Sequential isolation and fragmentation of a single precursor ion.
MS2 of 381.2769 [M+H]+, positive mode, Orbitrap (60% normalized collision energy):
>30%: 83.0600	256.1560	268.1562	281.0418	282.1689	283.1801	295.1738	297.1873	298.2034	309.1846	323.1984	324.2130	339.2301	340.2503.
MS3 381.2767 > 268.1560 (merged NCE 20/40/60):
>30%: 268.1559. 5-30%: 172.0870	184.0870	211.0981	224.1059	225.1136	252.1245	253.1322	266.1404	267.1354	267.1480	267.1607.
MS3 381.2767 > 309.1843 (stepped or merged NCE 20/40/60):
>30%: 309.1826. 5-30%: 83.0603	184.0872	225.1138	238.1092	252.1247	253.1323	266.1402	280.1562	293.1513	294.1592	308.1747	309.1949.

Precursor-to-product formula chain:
C22H33N6+ -(C7H15N)-> C15H18N5+
C22H33N6+ -(C5H12)-> C17H21N6+
FORMULA: C22H32N6
SMILES: CCCN(CCC)c1cc(C)nc2c(-c3cnc(N(C)C)cc3C)c(C)nn12
